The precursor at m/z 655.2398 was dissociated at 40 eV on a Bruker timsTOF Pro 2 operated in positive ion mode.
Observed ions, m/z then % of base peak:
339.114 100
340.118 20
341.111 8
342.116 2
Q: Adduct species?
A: [2M+Na]+
Q: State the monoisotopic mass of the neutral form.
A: 316.1245
Q: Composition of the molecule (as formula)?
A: C17H20N2O2S
